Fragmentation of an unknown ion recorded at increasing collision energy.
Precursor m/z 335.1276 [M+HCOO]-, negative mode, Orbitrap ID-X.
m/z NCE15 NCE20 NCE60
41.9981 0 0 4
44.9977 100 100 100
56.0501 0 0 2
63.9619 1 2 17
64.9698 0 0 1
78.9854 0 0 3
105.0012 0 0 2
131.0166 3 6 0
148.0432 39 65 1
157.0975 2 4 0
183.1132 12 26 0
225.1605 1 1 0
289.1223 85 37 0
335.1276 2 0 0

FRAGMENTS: 289.1223 C12H21N2O4S-; 183.1132 C9H15N2O2-; 148.0432 C5H10NO2S-; 63.9619 O2S-
FORMULA: C12H22N2O4S
SMILES: C1CCC1(CNC(=O)N1CCS(=O)(=O)CC1C)OC
